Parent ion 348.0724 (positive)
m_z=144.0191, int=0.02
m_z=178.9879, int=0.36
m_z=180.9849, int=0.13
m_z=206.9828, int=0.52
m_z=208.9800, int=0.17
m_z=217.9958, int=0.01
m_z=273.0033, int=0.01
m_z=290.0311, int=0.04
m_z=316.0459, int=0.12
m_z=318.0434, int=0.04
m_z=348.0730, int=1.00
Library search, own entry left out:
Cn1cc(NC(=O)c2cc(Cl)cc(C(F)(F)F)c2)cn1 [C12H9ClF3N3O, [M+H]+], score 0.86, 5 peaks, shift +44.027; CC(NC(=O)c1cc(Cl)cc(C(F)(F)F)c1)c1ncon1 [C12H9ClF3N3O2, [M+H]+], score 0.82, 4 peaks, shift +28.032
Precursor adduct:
[M+H]+
Give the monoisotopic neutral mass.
347.0648
Formula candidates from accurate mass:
C15H11F2N5OS (-0.3 ppm), C14H13ClF3N3O2 (+0.8 ppm), C17H14FNO4S (+6.8 ppm), C10H18ClNO10 (+9.2 ppm); 96 CHNOPSFCl formulas within 10 ppm
What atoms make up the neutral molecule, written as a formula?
C14H13ClF3N3O2
Annotated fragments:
316.0459 C13H10ClF3N3O+, 290.0311 C11H8ClF3N3O+, 206.9828 C8H3ClF3O+, 178.9879 C7H3ClF3+
Propose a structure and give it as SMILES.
COCCn1cc(NC(=O)c2cc(Cl)cc(C(F)(F)F)c2)cn1
MS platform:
Bruker timsTOF Pro 2
Collision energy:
20/40/60 eV combined
CCS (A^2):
184.0
